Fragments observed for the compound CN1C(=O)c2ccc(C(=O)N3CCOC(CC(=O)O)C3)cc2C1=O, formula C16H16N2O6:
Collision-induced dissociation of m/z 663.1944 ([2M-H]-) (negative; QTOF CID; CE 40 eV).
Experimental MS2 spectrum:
160.0403|8 "C9H6NO2-"
204.0299|62
247.0727|23 "C12H11N2O4-"
259.1089|3 "C14H15N2O3-"
287.1046|18 "C15H15N2O4-"
331.0936|100 "C16H15N2O6-"
CCS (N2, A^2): 233.5
